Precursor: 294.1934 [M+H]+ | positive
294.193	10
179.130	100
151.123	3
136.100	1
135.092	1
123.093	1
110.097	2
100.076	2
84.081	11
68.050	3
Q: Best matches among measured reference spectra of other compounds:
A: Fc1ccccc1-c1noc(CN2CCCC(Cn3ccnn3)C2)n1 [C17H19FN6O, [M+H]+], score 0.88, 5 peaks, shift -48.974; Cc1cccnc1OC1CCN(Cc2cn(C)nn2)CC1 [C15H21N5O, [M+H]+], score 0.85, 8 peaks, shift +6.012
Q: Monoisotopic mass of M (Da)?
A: 293.1852
Q: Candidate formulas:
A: C11H24FN5O3 (-0.7 ppm), C14H23N5O2 (+3.2 ppm), C13H27NO6 (+7.8 ppm), C11H27N5O2S (-8.3 ppm), C9H21F2N9 (-9.1 ppm); 9 CHNOPSFCl formulas within 10 ppm
Q: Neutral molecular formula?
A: C14H23N5O2
Q: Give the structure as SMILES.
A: C(=O)(C1CCCCN1Cc1cn(C)nn1)N1CCOCC1
Q: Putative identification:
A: 4-{1-[(1-methyl-1H-1,2,3-triazol-4-yl)methyl]piperidine-2-carbonyl}morpholine
Q: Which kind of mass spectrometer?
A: Bruker timsTOF Pro 2
Q: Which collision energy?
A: stepped 20/40/60 eV
Q: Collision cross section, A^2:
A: 168.8
